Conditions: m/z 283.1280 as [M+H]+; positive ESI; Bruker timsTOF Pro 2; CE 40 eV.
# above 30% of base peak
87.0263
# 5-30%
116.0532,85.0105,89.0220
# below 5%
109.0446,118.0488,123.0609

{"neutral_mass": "282.1202", "precursor_ion": "C14H20FN2OS+", "fragments": "116.0532 C5H10NS+; 87.0263 C4H7S+; 85.0105 C4H5S+", "diagnostic_ions": "109.0446 = fluorobenzyl", "formula": "C14H19FN2OS", "rdbe": "6", "groups": "amide, secondary amine, thioether, benzene ring, aryl fluoride", "smiles": "C1CSCC1NCC(Cc1ccc(F)cc1)C(N)=O"}
